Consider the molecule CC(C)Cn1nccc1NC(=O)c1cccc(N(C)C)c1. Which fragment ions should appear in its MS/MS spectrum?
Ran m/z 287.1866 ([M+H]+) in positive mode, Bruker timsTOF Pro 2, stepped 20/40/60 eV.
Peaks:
**TALL (>30%)** 120.0814,148.0763,213.1143,231.1247,287.1871
**MEDIUM (5-30%)** 77.0392,79.0550,91.0548,104.0503,105.0576,197.0830
**SHORT (<5%)** 93.0702,103.0549,118.0658,122.0973
Collision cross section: 173.4
